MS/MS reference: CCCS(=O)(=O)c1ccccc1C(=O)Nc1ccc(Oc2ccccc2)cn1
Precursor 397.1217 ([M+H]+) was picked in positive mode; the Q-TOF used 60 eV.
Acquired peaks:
mz_values = { 76.032, 77.039, 85.011, 97.011, 104.026, 113.006, 115.055, 120.021, 121.029, 122.990, 125.006, 130.066, 141.001, 151.993, 168.996 };
intensity_values = { 66, 44, 55, 158, 346, 106, 45, 46, 75, 28, 35, 31, 95, 82, 1000 };
ion = ["C6H4+", "C6H5+", "", "C5H5S+", "C7H4O+", "C5H5OS+", "", "", "", "C6H3OS+", "C6H5OS+", "", "C6H5O2S+", "C7H4O2S+", "C7H5O3S+"]
CCS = 196.3
